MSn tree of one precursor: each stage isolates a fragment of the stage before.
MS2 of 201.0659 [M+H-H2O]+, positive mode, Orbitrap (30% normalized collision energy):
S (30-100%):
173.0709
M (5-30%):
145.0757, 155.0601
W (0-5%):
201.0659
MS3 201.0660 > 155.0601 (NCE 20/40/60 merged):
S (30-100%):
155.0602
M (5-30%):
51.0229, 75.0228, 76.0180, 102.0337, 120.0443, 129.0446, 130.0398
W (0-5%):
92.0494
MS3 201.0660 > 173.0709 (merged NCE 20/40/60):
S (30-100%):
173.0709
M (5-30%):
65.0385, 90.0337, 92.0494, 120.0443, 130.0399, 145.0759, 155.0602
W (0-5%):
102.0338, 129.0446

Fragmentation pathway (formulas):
C11H9N2O2+ -(CH2O2)-> C10H7N2+
C11H9N2O2+ -(CO)-> C10H9N2O+
1. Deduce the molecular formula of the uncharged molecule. C11H10N2O3
2. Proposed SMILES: O=C(O)CCc1nc2ccccc2[nH]c1=O
